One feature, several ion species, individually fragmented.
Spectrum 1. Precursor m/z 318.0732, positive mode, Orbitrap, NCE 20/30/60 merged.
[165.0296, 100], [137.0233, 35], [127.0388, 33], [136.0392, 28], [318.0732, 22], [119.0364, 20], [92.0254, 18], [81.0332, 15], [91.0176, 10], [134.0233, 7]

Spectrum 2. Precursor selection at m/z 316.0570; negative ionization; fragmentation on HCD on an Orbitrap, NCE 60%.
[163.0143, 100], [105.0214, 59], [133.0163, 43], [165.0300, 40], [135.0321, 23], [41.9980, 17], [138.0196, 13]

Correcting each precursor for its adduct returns 317.0659 from 318.0732 as [M+H]+, 317.0643 from 316.0570 as [M-H]-.
1. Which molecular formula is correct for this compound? C14H11N3O6
2. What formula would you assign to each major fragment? from the [M+H]+ precursor, 165.0296 C7H5N2O3+; 137.0233 C7H5O3+; 136.0392 C7H6NO2+; 119.0364 C7H5NO+; 81.0332 C5H5O+
3. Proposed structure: O=C(NN=Cc1ccc(O)c([N+](=O)[O-])c1)c1cc(O)cc(O)c1
4. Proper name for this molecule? Neuraminidase-IN-1
